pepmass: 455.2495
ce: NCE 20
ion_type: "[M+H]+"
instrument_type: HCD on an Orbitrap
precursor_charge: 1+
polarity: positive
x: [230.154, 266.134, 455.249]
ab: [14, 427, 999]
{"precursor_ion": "C30H32FN2O+", "formula": "C30H31FN2O", "smiles": "Fc1ccc(-n2cc(CCCCN3CCC4(CC3)OCc3ccccc34)c3ccccc32)cc1", "name": "Siramesine"}
